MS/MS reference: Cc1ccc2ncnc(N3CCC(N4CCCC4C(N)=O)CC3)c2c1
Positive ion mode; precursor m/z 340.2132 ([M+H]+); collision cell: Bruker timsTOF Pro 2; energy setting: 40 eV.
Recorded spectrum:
110.0969 5 C7H12N+
143.0602 4 C9H7N2+
145.0769 16 C9H9N2+
153.1035 4 C8H13N2O+
167.1189 4 C9H15N2O+
172.0874 100 C10H10N3+
198.1028 6 C12H12N3+
226.1348 28 C14H16N3+
CCS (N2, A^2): 180.5
